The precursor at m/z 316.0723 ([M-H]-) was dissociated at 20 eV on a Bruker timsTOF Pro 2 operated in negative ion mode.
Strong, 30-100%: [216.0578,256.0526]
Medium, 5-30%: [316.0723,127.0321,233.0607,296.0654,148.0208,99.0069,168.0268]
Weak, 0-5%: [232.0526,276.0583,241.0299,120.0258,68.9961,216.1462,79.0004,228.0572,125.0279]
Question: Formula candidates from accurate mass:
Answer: C13H11F4N3O2 (+2.6 ppm), C8H20N3O6PS (-4.6 ppm), C7H14ClF2N7O3 (-6.0 ppm), C16H8FN7 (-9.3 ppm); 63 CHNOPSFCl formulas within 10 ppm
Question: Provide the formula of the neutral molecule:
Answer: C13H11F4N3O2
Question: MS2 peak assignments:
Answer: 296.0654 C13H9F3N3O2-; 276.0583 C13H8F2N3O2-; 256.0526 C13H7FN3O2-; 232.0526 C11H7FN3O2-; 216.0578 C11H7FN3O-; 168.0268 C8H4F2NO-; 148.0208 C8H3FNO-; 99.0069 C2H2F3O-
Question: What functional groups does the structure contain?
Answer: amide, benzene ring, pyrazole, trifluoromethyl, aryl fluoride
Question: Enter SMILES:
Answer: Cc1cc(C(=O)Nc2ccc(F)cc2OCC(F)(F)F)[nH]n1
